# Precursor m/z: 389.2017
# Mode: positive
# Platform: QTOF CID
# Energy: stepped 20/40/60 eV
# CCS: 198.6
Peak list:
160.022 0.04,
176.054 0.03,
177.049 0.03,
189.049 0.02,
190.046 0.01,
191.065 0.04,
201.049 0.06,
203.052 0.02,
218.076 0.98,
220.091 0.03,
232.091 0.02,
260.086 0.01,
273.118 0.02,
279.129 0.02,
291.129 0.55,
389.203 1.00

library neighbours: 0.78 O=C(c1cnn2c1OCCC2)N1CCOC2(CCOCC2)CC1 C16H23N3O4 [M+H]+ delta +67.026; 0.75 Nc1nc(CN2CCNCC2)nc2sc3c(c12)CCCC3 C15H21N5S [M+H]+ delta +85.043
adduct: [M+H]+
formula: C20H28N4O2S
groups: tertiary amine; thiophene; pyrimidine
smiles: Nc1nc(CN2CCOC3(CCOCC3)CC2)nc2sc3c(c12)CCCC3
